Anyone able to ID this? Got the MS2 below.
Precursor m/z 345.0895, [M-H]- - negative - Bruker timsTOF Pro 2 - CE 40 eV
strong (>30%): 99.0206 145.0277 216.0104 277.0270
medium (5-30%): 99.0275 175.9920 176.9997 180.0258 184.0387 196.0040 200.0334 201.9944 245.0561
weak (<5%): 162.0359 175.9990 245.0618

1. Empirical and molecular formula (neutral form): C15H17F3N2O2S
2. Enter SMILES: C1CCC(Sc2ccc(C(F)(F)F)cc2C(=O)NCC(N)=O)C1
3. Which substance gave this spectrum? 2-{[2-(cyclopentylsulfanyl)-5-(trifluoromethyl)phenyl]formamido}acetamide
